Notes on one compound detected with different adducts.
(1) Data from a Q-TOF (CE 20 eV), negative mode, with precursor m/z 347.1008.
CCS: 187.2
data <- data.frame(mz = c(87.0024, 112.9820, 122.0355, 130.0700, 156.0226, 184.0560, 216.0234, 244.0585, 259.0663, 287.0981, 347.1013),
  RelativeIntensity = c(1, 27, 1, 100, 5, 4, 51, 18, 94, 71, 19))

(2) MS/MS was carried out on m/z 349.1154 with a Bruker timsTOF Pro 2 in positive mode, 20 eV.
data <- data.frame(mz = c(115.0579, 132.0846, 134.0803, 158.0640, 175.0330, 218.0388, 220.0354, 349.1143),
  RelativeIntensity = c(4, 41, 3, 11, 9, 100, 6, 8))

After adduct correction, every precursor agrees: 348.1081 from 347.1008 as [M-H]-, 348.1081 from 349.1154 as [M+H]+.
FORMULA	C16H20N4OS2
FRAGMENTS	from the [M-H]- precursor, 287.0981 C14H15N4OS-; 259.0663 C12H11N4OS-; 216.0234 C10H6N3OS-; 130.0700 C6H12NS-
SMILES	C1(C)C(C)SCCN1C(=O)NCc1nnc(-c2ccccc2)s1
